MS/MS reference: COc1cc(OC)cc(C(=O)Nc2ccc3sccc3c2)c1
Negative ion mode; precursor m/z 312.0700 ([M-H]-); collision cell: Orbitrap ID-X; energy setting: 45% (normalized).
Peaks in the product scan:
strong (>30%): 95.0132 122.0366 [C7H6O2-] 174.0009 [C9H4NOS-] 297.0453 [C16H11NO3S-]
medium (5-30%): 41.9980 [CNO-] 96.9923 123.0080 137.0599 [C8H9O2-] 138.0314 148.0218 [C8H6NS-] 296.0378 [C16H10NO3S-] 312.0688 [C17H14NO3S-]
weak (<5%): 67.0183 110.0002 111.0080
